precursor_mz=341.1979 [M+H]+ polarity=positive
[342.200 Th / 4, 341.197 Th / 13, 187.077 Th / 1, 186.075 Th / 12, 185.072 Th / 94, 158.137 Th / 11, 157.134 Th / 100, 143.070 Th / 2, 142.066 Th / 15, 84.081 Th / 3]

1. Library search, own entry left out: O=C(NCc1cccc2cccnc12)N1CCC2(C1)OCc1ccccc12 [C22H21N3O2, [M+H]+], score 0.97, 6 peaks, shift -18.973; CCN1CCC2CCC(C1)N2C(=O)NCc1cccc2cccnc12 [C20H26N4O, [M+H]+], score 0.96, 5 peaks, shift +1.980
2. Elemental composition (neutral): C19H24N4O2
3. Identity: 4-(N-methylacetamido)-N-[(quinolin-8-yl)methyl]piperidine-1-carboxamide
4. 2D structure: CC(=O)N(C)C1CCN(C(=O)NCc2cccc3cccnc23)CC1
5. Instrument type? Bruker timsTOF Pro 2
6. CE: 20 eV
7. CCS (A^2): 174.9
